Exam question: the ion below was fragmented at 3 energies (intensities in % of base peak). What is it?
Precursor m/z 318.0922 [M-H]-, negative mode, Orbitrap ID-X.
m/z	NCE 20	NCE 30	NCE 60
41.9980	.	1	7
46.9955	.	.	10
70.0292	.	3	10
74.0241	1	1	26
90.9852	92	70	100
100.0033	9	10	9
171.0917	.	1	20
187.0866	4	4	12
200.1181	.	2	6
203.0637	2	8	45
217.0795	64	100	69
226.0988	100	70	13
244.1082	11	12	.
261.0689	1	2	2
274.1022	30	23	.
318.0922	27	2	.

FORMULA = C15H17N3O3S
SMILES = N#Cc1cc2c(nc1SCC(=O)NCC(=O)O)CCCCC2
